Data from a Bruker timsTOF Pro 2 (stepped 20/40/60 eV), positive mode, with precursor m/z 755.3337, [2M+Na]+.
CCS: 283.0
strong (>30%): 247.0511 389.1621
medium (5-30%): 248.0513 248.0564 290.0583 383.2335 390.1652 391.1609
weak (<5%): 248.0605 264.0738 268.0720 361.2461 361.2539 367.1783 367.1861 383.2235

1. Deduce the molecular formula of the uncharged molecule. C17H26N4O3S
2. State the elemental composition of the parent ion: C34H52N8NaO6S2+
3. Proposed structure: CCCc1cc(O)nc(SC(C)C(=O)NC(=O)NC2CCCCC2)n1
